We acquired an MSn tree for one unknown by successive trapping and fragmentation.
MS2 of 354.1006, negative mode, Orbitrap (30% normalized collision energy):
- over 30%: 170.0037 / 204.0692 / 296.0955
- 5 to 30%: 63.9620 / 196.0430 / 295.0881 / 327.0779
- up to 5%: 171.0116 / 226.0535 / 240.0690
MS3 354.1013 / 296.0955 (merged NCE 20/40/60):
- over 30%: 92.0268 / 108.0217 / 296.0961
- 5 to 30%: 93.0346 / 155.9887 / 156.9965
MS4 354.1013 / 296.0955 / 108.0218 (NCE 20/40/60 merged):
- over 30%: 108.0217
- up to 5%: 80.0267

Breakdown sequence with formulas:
C16H20NO6S-, minus C2H2O2 gives C14H18NO4S-, minus C8H14NO2S gives C6H4O2-
1. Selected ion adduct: [M-H]-
2. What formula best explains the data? C16H21NO6S
3. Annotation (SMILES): C1COCC1CN(C1CC1)S(=O)(=O)c1ccc(C(=O)O)cc1OC
